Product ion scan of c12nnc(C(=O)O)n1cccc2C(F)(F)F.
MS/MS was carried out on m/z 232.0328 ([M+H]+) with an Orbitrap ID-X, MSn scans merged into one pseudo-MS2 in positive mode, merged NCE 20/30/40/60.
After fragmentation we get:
big peaks [>30%]: 168.037,232.032,188.043,148.030. mid-size peaks [5-30%]: 76.018,146.035,96.024,121.039,103.029,146.021,123.035.
